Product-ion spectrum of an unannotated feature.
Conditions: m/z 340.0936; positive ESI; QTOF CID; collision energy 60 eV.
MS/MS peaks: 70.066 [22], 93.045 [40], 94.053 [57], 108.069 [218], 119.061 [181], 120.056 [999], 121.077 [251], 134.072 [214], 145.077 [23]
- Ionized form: [M+H]+
- Identify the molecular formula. C15H15F2N3O2S
- Present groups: sulfonamide; benzene ring; pyridine; pyrrolidine; aryl fluoride
- Structure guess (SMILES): O=S(=O)(Nc1cccnc1N1CCCC1)c1cc(F)ccc1F
